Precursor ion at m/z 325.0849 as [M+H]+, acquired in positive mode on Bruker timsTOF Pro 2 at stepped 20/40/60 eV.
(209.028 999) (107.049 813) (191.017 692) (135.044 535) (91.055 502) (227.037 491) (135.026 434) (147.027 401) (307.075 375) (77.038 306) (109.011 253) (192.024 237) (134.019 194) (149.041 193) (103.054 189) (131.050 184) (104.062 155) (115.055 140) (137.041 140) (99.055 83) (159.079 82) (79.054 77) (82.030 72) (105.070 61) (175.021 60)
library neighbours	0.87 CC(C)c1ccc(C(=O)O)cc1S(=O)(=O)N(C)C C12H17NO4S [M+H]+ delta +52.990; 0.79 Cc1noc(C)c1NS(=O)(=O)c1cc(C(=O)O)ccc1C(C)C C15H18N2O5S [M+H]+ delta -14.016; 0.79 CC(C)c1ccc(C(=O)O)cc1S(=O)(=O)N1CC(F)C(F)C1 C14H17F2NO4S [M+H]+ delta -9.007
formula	C14H16N2O5S
neutral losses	H2O (water) to 307.075
groups	carboxylic acid; sulfonamide; benzene ring
smiles	Cc1oncc1NS(=O)(=O)c1cc(C(=O)O)ccc1C(C)C
name	3-[(5-methyl-1,2-oxazol-4-yl)sulfamoyl]-4-(propan-2-yl)benzoic acid
